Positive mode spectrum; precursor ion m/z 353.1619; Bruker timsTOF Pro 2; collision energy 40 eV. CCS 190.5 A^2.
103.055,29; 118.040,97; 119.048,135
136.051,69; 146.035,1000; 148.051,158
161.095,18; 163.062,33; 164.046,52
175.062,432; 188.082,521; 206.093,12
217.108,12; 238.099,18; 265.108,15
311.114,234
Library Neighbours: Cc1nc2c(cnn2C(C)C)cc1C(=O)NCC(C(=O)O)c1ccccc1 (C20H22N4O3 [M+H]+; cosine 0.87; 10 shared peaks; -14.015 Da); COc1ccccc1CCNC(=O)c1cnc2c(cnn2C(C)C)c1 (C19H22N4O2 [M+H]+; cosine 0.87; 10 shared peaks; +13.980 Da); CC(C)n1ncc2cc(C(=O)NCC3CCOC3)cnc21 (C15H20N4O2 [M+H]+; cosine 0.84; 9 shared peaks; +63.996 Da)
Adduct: [M+H]+
Neutral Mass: 352.1535
Candidate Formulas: C12H20N10OS (+1.1 ppm), C19H20N4O3 (+3.1 ppm), C17H22F2N4S (+3.7 ppm), C11H24N6O5S (+4.9 ppm); 56 CHNOPSFCl formulas within 10 ppm
Formula: C19H20N4O3
Precursor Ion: C19H21N4O3+
Name: 2-phenyl-3-{[1-(propan-2-yl)-1H-pyrazolo[3,4-b]pyridin-5-yl]formamido}propanoic acid
Smiles: CC(C)n1ncc2cc(C(=O)NCC(C(=O)O)c3ccccc3)cnc21
